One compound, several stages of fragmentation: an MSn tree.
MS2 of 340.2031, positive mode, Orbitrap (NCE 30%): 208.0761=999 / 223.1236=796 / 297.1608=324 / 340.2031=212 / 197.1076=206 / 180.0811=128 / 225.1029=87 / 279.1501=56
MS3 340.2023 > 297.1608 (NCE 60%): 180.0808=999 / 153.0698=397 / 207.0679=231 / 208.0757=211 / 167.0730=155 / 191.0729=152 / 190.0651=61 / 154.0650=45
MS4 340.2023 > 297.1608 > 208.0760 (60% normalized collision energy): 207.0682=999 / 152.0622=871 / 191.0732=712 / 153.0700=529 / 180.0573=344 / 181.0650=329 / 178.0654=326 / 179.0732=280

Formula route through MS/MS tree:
C20H26N3O2+ -(C2H5N)-> C18H21N2O2+ -(C4H11NO)-> C14H10NO+
1. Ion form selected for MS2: [M+H]+
2. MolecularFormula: C20H25N3O2
3. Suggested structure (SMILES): CCC(CO)NC(=O)C1C=C2c3cccc4[nH]cc(c34)CC2N(C)C1
4. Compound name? methylergonovine
